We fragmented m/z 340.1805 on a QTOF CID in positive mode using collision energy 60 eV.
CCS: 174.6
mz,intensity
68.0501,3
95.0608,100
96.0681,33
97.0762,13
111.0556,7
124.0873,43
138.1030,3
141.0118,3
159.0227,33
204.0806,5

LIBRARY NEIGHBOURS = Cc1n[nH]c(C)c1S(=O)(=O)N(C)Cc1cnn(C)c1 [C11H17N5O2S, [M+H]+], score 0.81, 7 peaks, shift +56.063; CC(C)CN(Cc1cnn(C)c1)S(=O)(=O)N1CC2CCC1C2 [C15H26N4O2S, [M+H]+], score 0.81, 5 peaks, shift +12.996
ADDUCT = [M+H]+
CANDIDATE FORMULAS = C15H25N5O2S (+1.0 ppm), C10H20F3N9O (-3.1 ppm), C15H22FN5O3 (+7.5 ppm); 31 CHNOPSFCl formulas within 10 ppm
FORMULA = C15H25N5O2S
FRAGMENTS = 124.0873 C6H10N3+; 96.0681 C5H8N2+; 95.0608 C5H7N2+
RDBE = 6
SMILES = CCN(Cc1cnn(C)c1)S(=O)(=O)c1c(C)nn(C(C)C)c1C
